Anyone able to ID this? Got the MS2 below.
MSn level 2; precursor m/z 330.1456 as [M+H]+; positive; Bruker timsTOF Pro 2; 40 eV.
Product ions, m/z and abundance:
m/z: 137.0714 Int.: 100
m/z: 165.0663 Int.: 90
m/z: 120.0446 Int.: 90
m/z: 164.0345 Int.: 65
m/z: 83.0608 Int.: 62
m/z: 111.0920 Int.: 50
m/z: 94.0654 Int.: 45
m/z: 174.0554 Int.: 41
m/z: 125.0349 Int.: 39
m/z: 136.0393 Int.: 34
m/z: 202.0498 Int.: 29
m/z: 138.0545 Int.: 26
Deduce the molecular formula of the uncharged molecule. C17H19N3O4
Molecular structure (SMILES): O=C(CCc1nc(C2CCCC2)no1)Nc1ccc(C(=O)O)cc1
